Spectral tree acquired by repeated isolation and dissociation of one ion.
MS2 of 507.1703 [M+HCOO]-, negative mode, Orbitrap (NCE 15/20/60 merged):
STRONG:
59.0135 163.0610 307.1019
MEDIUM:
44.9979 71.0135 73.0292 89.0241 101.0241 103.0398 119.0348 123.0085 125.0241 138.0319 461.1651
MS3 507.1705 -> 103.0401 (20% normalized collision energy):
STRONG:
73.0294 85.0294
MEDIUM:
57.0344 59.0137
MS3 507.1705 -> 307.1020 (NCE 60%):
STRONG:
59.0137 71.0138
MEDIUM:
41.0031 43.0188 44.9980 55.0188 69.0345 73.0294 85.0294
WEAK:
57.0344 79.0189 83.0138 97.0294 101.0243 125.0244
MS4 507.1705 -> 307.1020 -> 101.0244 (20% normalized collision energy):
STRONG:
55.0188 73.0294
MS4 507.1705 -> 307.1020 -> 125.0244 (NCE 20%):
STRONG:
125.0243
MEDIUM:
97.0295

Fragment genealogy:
C21H31O14- -(C17H24O11)-> C4H7O3-
C21H31O14- -(C9H12O5)-> C12H19O9- -(C8H14O6)-> C4H5O3-
C21H31O14- -(C9H12O5)-> C12H19O9- -(C6H14O6)-> C6H5O3-
- Composition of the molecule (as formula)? C20H30O12
- What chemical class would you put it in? Organic oxygen compounds > Organooxygen compounds > Carbohydrates and carbohydrate conjugates
- Which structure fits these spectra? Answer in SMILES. COc1ccc(OC2OC(COC3OC(C)C(O)C(O)C3O)C(O)C(O)C2O)cc1OC
